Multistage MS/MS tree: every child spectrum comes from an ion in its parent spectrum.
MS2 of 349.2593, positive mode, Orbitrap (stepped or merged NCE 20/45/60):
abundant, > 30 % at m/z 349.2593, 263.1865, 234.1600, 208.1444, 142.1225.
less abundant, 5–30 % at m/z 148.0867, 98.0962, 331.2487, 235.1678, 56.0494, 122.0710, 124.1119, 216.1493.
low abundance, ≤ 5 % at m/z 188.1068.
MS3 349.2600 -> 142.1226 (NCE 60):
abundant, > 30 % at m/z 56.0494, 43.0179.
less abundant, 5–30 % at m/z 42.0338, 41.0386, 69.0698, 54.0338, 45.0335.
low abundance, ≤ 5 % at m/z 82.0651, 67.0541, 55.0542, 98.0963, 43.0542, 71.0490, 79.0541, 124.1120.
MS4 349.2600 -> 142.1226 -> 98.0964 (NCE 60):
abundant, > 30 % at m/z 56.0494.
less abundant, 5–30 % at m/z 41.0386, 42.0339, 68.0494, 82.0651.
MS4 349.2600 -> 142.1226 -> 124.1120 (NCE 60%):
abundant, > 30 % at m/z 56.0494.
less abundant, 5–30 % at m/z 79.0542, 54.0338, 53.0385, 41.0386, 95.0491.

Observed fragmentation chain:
C19H33N4O2+ -(C11H17N3O)-> C8H16NO+ -(C2H4O)-> C6H12N+
C19H33N4O2+ -(C11H17N3O)-> C8H16NO+ -(H2O)-> C8H14N+
Question: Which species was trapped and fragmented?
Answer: [M+H]+
Question: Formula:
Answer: C19H32N4O2
Question: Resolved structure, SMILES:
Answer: CC1(O)CCN(c2cc(C)nc(C(C)N3CCC(C)(O)CC3)n2)CC1
